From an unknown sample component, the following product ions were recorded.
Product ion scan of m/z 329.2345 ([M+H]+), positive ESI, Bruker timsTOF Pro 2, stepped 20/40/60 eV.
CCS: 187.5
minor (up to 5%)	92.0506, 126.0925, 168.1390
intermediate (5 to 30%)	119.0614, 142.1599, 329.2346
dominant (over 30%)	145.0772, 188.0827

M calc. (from [M+H]+): 329.2345 - 1.0073 = 328.2272 Da
13 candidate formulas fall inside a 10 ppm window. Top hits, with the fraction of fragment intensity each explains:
C11H30ClFN8 +1.9 ppm, 53%
C19H28N4O +2.8 ppm, 100%
C9H26F2N10O +4.0 ppm, 53%
C12H25FN10 +7.5 ppm, 60%
Assigning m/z 126.0925 as C7H12NO+ works for C19H28N4O; the same peak has no subformula in C12H25FN10.
Preferred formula C19H28N4O -- +2.8 ppm, RDBE 8, strongest fragment support.
Fragment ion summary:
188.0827 C10H10N3O+, loss of C9H19N
168.1390 C10H18NO+, loss of C9H11N3
145.0772 C9H9N2+, loss of C10H20N2O
142.1599 C9H20N+, loss of C10H9N3O
119.0614 C7H7N2+, loss of C12H22N2O
Record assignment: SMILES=Cc1ccc2nc(CNC(=O)N3CCCC3CC(C)(C)C)cn2c1; formula=C19H28N4O
